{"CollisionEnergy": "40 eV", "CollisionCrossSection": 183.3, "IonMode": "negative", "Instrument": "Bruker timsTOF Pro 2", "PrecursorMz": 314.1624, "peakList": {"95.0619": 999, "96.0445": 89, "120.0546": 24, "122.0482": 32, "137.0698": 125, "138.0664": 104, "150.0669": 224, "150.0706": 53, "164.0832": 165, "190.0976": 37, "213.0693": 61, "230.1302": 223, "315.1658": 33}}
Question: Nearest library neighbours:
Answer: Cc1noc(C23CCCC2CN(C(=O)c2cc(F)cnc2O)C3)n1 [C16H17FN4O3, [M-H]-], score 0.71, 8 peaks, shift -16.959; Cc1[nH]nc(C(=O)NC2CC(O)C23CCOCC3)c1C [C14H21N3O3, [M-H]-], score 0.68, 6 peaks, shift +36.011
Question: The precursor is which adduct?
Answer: [M-H]-
Question: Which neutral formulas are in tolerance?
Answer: C16H21N5O2 (+0.5 ppm), C16H29NOS2 (+2.0 ppm), C10H27Cl2N7 (-2.6 ppm); 23 CHNOPSFCl formulas within 10 ppm
Question: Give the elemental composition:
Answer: C16H21N5O2
Question: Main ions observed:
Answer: 230.1302 C13H16N3O-, 150.0669 C7H8N3O-, 95.0619 C5H7N2-
Question: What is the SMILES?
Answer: Cc1noc(C23CCCC2CN(C(=O)c2n[nH]c(C)c2C)C3)n1
